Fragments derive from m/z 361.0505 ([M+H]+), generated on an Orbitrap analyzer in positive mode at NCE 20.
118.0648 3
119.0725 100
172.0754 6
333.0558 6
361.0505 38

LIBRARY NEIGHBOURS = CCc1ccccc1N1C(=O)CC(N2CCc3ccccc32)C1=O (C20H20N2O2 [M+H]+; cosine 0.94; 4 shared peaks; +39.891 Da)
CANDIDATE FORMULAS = C18H14Cl2N2O2 (0.0 ppm), C10H17ClF4O5S (+3.0 ppm), C18H10F2O6 (-3.7 ppm), C15H13N4O3PS (-3.8 ppm); 77 CHNOPSFCl formulas within 5 ppm
FORMULA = C18H14Cl2N2O2
FRAGMENTS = 333.0558 C17H15Cl2N2O+, 172.0754 C11H10NO+, 119.0725 C8H9N+, 118.0648 C8H8N+
RDBE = 12
SMILES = O=C1CC(N2CCc3ccccc32)C(=O)N1c1cc(Cl)cc(Cl)c1
